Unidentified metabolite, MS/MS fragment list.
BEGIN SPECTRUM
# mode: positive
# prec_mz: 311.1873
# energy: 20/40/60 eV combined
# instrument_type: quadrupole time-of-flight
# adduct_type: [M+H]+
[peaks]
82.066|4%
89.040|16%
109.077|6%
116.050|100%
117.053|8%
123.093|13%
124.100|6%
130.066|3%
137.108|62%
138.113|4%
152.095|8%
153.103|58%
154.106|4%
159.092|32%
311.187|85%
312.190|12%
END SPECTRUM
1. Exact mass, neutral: 310.1794
2. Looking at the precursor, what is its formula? C18H23N4O+
3. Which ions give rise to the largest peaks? 153.103 C8H13N2O+, 137.108 C8H13N2+, 116.050 C8H6N+
4. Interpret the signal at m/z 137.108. C8H13N2+
5. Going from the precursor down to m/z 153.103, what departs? C10H10N2
6. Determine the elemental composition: C18H22N4O
7. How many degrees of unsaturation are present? 10
8. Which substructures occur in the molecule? tertiary amine; nitrile; benzene ring; morpholine; pyrazole
9. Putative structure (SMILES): Cc1nn(C)c(C)c1C1COCCN1Cc1ccc(C#N)cc1
